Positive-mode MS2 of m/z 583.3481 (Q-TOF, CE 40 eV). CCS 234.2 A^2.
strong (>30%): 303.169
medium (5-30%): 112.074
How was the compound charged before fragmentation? [2M+Na]+. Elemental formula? C15H24N2O3. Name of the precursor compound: 3-[(2R)-1-hydroxypropan-2-yl]-3-methyl-1-{[3-(propan-2-yloxy)phenyl]methyl}urea. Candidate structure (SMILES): CC(CO)N(C)C(=O)NCc1cccc(OC(C)C)c1.
